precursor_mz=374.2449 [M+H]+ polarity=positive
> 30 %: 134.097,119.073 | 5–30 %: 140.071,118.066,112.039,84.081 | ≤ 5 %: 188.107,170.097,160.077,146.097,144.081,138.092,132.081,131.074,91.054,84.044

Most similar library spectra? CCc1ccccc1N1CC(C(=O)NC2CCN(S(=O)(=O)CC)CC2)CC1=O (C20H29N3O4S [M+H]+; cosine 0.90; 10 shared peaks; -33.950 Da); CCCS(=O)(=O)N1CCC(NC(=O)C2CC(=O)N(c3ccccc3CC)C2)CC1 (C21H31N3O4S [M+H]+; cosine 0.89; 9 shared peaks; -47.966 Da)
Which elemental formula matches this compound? C21H31N3O3
Ion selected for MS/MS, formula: C21H32N3O3+
Tentative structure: C1C(=O)N(c2ccccc2CC)CC1C(=O)N1CCC(OCCCN)CC1
Instrument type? Bruker timsTOF Pro 2
CE: 60 eV
CCS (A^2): 187.3
